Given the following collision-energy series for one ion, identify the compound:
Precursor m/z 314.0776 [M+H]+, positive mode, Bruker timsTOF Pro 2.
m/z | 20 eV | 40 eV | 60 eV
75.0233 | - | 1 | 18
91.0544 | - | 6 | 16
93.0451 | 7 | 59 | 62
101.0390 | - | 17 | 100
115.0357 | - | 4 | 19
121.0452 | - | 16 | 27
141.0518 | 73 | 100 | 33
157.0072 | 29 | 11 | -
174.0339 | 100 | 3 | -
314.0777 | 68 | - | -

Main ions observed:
157.0072 C5H5N2O2S+, 141.0518 C8H7F2+, 121.0452 C8H6F+, 115.0357 C6H5F2+, 101.0390 C8H5+, 93.0451 C5H5N2+, 91.0544 C7H7+, 75.0233 C6H3+
What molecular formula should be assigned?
C13H13F2N3O2S
Assigned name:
2-{[1-(3,4-difluorophenyl)ethyl]amino}pyridine-3-sulfonamide
Predicted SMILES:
NS(=O)(=O)c1cccnc1NC(C)c1ccc(F)c(F)c1
